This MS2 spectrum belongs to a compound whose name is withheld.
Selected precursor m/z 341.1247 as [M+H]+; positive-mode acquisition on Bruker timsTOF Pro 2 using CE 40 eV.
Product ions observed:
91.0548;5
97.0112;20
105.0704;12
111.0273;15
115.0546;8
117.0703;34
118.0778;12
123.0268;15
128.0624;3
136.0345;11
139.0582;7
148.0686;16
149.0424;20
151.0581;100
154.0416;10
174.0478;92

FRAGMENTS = 174.0478 C6H6F2N3O+; 151.0581 C9H11S+; 97.0112 C5H5S+
FORMULA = C15H18F2N4OS
RDBE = 8
SMILES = CCC1c2ccsc2CCN1C(=O)Nc1ccn(CC(F)F)n1
NAME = N-[1-(2,2-difluoroethyl)-1H-pyrazol-3-yl]-4-ethyl-4H,5H,6H,7H-thieno[3,2-c]pyridine-5-carboxamide
